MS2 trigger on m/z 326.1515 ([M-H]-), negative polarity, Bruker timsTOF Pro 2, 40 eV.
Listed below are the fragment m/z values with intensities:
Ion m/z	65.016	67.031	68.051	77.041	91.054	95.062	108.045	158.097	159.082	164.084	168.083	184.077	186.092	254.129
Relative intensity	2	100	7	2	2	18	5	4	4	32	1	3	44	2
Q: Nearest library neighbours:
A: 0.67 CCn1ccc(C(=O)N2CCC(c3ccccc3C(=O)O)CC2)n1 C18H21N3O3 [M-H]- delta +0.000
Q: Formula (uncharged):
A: C18H21N3O3
Q: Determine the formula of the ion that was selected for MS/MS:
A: C18H20N3O3-
Q: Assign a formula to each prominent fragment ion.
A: 186.092 C12H12NO-, 164.084 C8H10N3O-, 67.031 C3H3N2-
Q: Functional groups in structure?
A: carboxylic acid, amide, benzene ring, piperidine, pyrazole
Q: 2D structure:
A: CCn1nccc1C(=O)N1CCC(c2ccccc2C(=O)O)CC1
